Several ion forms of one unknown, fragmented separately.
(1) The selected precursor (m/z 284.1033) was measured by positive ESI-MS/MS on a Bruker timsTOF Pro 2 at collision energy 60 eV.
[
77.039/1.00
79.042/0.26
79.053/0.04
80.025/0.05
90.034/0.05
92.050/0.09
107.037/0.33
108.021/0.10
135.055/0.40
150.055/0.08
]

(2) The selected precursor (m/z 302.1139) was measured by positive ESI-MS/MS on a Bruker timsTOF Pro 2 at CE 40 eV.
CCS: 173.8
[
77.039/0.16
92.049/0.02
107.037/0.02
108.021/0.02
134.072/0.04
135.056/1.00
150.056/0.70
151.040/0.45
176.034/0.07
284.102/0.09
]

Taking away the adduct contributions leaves 301.1066 from 284.1033 as [M+H-H2O]+, 301.1066 from 302.1139 as [M+H]+.
Q: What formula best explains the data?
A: C15H15N3O4
Q: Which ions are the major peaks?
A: from the [M+H]+ precursor, 284.102 C15H14N3O3+, 151.040 C8H7O3+, 150.056 C8H8NO2+, 135.056 C7H7N2O+, 77.039 C6H5+
Q: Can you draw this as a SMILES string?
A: COc1cc(NC(=O)c2cc(C3CC3)[nH]n2)ccc1C(=O)O
